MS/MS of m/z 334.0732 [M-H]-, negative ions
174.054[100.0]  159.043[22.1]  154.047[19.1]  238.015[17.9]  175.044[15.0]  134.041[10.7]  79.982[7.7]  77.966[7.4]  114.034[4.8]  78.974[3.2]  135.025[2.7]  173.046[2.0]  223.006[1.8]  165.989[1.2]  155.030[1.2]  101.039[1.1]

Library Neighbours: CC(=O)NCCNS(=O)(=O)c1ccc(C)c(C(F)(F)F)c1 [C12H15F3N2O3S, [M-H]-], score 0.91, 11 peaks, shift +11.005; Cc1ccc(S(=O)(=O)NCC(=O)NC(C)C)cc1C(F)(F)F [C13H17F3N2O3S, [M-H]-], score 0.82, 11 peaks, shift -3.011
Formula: C14H16F3NO3S
Fragments: 238.015 C8H7F3NO2S-; 159.043 C8H6F3-; 79.982 H2NO2S-; 78.974 HNO2S-; 77.966 NO2S-
Smiles: Cc1ccc(S(=O)(=O)NC2C=CC(CO)C2)cc1C(F)(F)F
Instrument: Bruker timsTOF Pro 2
Collision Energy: 60 eV
Ccs: 170.8
